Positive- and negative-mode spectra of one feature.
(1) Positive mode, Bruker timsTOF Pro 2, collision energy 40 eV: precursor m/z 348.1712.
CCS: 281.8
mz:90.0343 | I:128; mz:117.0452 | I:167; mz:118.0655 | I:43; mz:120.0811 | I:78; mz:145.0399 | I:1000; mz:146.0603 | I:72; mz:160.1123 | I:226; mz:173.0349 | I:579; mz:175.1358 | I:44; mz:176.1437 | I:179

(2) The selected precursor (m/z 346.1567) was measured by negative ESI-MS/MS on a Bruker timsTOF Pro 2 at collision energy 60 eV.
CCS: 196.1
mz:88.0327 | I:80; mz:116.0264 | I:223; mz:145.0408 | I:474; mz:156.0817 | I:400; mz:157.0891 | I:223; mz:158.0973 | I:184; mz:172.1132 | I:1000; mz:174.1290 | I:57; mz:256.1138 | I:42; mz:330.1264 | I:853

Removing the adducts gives 347.1639 from 348.1712 as [M+H]+; 347.1640 from 346.1567 as [M-H]-.
Question: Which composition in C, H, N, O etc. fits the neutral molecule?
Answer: C21H21N3O2
Question: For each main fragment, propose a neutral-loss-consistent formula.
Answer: from the [M+H]+ precursor, 176.1437 C12H18N+; 173.0349 C9H5N2O2+; 160.1123 C11H14N+; 145.0399 C8H5N2O+; 117.0452 C7H5N2+
Question: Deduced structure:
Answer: CC(C)(C)c1ccc2c(c1)CCN2C(=O)c1n[nH]c(=O)c2ccccc12
